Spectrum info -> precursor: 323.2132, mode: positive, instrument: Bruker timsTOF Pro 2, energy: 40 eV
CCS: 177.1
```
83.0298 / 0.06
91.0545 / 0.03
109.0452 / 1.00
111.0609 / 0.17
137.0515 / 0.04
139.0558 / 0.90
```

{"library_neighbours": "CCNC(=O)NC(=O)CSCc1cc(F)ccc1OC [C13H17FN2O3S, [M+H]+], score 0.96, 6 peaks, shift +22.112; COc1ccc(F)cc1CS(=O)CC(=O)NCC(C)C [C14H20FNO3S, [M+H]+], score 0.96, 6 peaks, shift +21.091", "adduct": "[M+H]+", "formula": "C18H27FN2O2", "fragments": "139.0558 C8H8FO+, 111.0609 C7H8F+, 109.0452 C7H6F+, 83.0298 C5H4F+", "groups": "amide, methoxy, secondary amine, benzene ring, piperidine, aryl fluoride", "smiles": "COc1ccc(F)cc1CNC1CCN(C(=O)C(C)(C)C)CC1"}
